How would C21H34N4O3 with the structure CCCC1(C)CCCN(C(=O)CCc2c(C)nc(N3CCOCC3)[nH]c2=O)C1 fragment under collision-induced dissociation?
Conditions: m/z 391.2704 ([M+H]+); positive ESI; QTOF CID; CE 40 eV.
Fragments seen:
Large (over 30%)	250.1190; 208.1086
Medium (5 to 30%)	142.1600
Small (up to 5%)	222.1240
Collision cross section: 205.3
